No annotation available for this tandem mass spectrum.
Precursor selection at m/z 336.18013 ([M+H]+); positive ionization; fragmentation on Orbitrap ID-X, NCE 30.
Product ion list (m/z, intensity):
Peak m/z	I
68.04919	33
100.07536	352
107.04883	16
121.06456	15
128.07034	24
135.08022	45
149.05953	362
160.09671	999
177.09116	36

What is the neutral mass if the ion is [M+H]+? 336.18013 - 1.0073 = 335.1729 Da.
Considering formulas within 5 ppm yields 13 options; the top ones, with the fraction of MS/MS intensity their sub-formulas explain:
C18H25NO5 -1.3 ppm, 100%
C12H26N5O4P +1.8 ppm, 79%
C11H25N7O3S -3.3 ppm, 81%
C18H25NO5 is favoured by the fragmentation data (-1.3 ppm; RDBE 7).
Fragment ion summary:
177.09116 C11H13O2+, loss of C7H13NO3
160.09671 C7H14NO3+, loss of C11H12O2
149.05953 C9H9O2+, loss of C9H17NO3
135.08022 C9H11O+, loss of C9H15NO4
100.07536 C5H10NO+, loss of C13H16O4
68.04919 C4H6N+, loss of C14H20O5
Annotation: CCOc1ccccc1CCC(=O)N1CC(OC)CC1C(=O)OC, C18H25NO5
Spatial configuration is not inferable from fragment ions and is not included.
